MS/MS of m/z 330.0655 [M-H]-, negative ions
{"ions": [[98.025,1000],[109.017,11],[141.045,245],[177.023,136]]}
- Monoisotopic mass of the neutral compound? 331.0724
- Best-fit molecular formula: C16H14ClN3O3
- Precursor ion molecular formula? C16H13ClN3O3-
- Loss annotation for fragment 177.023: C7H7NO3
- Contained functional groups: amide; imide; benzene ring; pyridine; aryl chloride
- Top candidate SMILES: CC(C(=O)Nc1cc(Cl)c2ccccc2n1)N1C(=O)CCC1=O
- MS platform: Bruker timsTOF Pro 2
- Collision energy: 60 eV
- Collision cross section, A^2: 175.6
